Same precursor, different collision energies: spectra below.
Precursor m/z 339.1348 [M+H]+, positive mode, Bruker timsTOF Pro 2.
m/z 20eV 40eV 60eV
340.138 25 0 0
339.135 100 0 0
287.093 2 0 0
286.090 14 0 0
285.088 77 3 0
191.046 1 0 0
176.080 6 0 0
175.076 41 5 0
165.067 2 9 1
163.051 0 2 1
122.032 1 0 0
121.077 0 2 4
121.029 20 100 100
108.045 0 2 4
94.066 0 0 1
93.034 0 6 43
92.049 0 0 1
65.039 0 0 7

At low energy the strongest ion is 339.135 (C19H19N2O4+), but at high energy 121.029 (C7H5O2+) outgrows it.
Write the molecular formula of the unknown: C19H18N2O4
Please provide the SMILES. Cn1c(=O)oc2cc(NC(=O)c3ccc(OCC4CC4)cc3)ccc21
